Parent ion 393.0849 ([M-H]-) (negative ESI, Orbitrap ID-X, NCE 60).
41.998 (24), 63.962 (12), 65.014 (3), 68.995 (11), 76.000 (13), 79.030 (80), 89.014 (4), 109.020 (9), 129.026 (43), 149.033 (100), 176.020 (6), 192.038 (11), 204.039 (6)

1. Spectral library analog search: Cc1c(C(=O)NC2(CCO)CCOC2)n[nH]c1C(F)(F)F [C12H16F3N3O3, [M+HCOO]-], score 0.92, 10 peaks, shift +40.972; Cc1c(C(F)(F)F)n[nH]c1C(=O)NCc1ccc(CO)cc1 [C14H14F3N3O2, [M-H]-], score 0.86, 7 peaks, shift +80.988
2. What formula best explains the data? C14H17F3N4O4S
3. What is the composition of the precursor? C14H16F3N4O4S-
4. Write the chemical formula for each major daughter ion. 149.033 C5H4F3N2-, 129.026 C5H3F2N2-, 79.030 C4H3N2-, 63.962 O2S-, 41.998 CNO-
5. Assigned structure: CNC(=O)C1CCS(=O)(=O)C12CN(C(=O)c1n[nH]c(C(F)(F)F)c1C)C2
